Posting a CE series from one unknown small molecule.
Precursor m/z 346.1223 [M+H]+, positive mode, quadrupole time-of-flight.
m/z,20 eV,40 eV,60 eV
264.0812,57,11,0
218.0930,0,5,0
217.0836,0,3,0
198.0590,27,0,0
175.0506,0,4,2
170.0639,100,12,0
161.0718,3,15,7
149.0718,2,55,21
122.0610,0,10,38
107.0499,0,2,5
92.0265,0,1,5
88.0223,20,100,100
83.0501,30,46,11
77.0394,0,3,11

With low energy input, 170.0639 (C8H12NOS+) is the prominent product ion; with high energy input, 88.0223 (C3H6NS+) is.
- Determine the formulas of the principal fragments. 264.0812 C12H14N3O2S+, 170.0639 C8H12NOS+, 161.0718 C9H9N2O+, 149.0718 C8H9N2O+, 122.0610 C7H8NO+, 88.0223 C3H6NS+, 83.0501 C5H7O+, 77.0394 C6H5+
- Formula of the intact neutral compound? C17H19N3O3S
- Translate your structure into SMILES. COc1ccc(-c2noc(C3CSCN3C(=O)C3CCC3)n2)cc1
